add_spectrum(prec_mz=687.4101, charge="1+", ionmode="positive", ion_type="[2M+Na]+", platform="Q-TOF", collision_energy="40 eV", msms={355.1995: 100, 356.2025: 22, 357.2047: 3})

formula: C19H28N2O3
